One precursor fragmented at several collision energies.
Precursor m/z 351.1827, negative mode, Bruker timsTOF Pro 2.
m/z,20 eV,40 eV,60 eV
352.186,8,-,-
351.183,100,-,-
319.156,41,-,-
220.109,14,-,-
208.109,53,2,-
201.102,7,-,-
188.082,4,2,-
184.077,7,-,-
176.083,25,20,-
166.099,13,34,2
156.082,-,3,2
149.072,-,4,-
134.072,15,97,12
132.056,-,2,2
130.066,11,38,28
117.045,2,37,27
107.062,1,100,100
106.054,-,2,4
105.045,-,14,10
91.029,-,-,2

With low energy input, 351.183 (C20H23N4O2-) is the prominent product ion; with high energy input, 107.062 (C6H7N2-) is.
1. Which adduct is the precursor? [M-H]-
2. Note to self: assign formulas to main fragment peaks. 319.156 C19H19N4O-; 220.109 C11H14N3O2-; 208.109 C10H14N3O2-; 176.083 C9H10N3O-; 166.099 C8H12N3O-; 134.072 C7H8N3-; 130.066 C9H8N-; 117.045 C7H5N2-
3. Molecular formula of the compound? C20H24N4O2
4. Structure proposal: O(C)C1CC(c2ncc[nH]2)N(C(=O)CCc2c[nH]c3c(C)cccc23)C1
